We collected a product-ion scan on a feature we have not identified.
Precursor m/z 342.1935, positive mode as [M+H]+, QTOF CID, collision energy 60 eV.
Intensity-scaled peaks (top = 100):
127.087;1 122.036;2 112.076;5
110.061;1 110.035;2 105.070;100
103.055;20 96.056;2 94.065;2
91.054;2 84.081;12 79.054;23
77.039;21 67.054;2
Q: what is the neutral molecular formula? C18H23N5O2
Canonical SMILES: NC(=O)N1CCCC(C(=O)Nc2ccnn2CCc2ccccc2)C1
